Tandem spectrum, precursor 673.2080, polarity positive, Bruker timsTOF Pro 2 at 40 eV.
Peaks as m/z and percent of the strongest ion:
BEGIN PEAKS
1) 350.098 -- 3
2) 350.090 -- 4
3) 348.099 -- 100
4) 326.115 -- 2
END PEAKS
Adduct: [2M+Na]+
Neutral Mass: 325.1096
Formula: C14H19N3O4S
Precursor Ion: C28H38N6NaO8S2+
